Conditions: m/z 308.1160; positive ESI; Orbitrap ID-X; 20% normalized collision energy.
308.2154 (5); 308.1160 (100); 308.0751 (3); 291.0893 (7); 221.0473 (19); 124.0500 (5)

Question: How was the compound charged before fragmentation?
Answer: [M+H]+
Question: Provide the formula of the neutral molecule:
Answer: C15H18ClN3O2
Question: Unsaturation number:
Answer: 8
Question: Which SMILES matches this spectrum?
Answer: COc1ccc2ncc(Cl)c(NCC(C)(C)C(N)=O)c2c1
